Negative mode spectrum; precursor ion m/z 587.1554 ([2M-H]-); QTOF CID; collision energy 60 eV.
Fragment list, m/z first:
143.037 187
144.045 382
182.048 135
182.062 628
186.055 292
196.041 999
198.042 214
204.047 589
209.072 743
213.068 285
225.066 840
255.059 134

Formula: C14H12F2N2O3. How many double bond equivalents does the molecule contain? 9. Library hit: 2-[3-(difluoromethyl)-3-hydroxyazetidine-1-carbonyl]-1,4-dihydroquinolin-4-one. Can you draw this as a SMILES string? O=C(c1cc(=O)c2ccccc2[nH]1)N1CC(O)(C(F)F)C1.
